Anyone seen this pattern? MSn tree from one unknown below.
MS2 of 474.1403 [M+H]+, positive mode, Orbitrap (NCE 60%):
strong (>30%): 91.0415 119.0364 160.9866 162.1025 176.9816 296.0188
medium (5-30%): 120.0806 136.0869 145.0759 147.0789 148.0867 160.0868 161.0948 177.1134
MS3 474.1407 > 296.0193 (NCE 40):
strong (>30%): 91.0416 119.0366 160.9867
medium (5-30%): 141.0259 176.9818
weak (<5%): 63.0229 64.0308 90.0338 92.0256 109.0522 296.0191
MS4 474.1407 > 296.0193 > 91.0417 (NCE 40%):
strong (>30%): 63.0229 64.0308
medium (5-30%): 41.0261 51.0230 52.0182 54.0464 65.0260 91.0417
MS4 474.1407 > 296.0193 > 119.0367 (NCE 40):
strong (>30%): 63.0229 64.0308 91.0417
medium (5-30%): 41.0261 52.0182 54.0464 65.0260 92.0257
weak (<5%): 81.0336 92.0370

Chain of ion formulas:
C22H22F2N5O3S+ -(C9H14N4)-> C13H8F2NO3S+ -(C7H3F2O3S)-> C6H5N+
C22H22F2N5O3S+ -(C9H14N4)-> C13H8F2NO3S+ -(C6H3F2O2S)-> C7H5NO+
What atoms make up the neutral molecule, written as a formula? C22H21F2N5O3S. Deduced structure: Nc1nccc(C2CCCN(C(=O)c3cccc(NS(=O)(=O)c4ccc(F)c(F)c4)c3)C2)n1.
